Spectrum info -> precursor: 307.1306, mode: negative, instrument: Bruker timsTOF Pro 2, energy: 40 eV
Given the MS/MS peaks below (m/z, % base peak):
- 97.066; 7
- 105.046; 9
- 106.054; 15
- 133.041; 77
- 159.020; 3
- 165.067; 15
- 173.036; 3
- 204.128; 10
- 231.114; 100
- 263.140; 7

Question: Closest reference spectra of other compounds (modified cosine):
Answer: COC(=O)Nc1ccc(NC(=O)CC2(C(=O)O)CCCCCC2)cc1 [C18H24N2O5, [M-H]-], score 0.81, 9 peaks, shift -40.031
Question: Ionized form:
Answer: [M-H]-
Question: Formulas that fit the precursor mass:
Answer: C15H20N2O5 (+2.1 ppm), C10H21ClF4N4 (-3.9 ppm), C10H20F4N2O4 (+6.3 ppm), C15H29ClS2 (-6.6 ppm); 31 CHNOPSFCl formulas within 10 ppm
Question: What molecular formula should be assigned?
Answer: C15H20N2O5
Question: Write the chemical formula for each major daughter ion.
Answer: 263.140 C14H19N2O3-; 231.114 C13H15N2O2-; 204.128 C12H16N2O-; 165.067 C8H9N2O2-; 133.041 C7H5N2O-; 106.054 C6H6N2-; 105.046 C6H5N2-; 97.066 C6H9O-
Question: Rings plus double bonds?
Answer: 7
Question: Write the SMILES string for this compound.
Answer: COC(=O)Nc1ccc(NC(=O)CC(C)(C)CC(=O)O)cc1
